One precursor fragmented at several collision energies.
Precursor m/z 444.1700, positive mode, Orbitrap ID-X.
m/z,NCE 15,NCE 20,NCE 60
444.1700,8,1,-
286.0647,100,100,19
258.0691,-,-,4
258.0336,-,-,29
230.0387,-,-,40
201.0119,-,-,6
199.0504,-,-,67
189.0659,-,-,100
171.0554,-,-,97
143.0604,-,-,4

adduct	[M+H]+
fragments	286.0647 C14H12N3O2S+; 230.0387 C11H8N3OS+
formula	C21H25N5O4S
smiles	CCOC(=O)N1CCN(C(=O)CSc2nc3c([nH]c4ccccc43)c(=O)n2CC)CC1
